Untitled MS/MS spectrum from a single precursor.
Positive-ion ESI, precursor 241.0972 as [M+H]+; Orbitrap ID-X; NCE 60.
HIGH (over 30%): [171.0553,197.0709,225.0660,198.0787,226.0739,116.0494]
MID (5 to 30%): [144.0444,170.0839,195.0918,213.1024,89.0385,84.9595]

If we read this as [M+H]+, the neutral should be 241.0972 - 1.0073 = 240.0899 Da.
Formula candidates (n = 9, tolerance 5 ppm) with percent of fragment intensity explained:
C14H12N2O2 +0.2 ppm, 96%
C6H14ClFN6O -1.0 ppm, 87%
C7H12N8S -2.7 ppm, 14%
C9H13ClN6 +3.8 ppm, 11%
Alternative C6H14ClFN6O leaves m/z 195.0918 unexplained; C14H12N2O2 annotates it as C13H11N2+.
We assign C14H12N2O2, which fits the MS/MS peaks best (+0.2 ppm; RDBE = 10).
Reading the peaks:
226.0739 C13H10N2O2+, loss of a methyl radical (CH3)
225.0660 C13H9N2O2+, loss of CH4
213.1024 C13H13N2O+, loss of carbon monoxide (CO)
198.0787 C12H10N2O+, loss of C2H3O
197.0709 C12H9N2O+, loss of C2H4O
195.0918 C13H11N2+, loss of CH2O2
171.0553 C10H7N2O+, loss of C4H6O
170.0839 C11H10N2+, loss of C3H3O2
89.0385 C7H5+, loss of C7H8N2O2
Formula C14H12N2O2 - structure CC(C)c1nc2c([nH]1)C(=O)C(=O)c1ccccc1-2.
